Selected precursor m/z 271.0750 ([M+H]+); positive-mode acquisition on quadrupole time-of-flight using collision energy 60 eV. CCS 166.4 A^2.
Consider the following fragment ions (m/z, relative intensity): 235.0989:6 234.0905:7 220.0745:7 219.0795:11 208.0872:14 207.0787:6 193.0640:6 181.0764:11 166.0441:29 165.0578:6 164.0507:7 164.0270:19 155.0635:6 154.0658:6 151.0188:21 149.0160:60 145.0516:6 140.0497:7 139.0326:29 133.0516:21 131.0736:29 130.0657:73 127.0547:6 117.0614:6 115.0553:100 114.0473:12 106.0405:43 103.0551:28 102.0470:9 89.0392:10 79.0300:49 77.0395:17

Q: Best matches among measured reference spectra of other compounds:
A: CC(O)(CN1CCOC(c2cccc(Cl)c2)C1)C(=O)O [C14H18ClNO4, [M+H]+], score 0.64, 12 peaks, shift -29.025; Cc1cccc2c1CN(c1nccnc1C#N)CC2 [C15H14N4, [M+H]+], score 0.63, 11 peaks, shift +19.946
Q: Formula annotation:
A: C14H11ClN4
Q: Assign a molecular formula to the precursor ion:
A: C14H12ClN4+
Q: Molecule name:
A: 3-(6-chloro-1,2,3,4-tetrahydroisoquinolin-2-yl)pyrazine-2-carbonitrile
Q: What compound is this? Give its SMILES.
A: N#Cc1nccnc1N1CCc2cc(Cl)ccc2C1
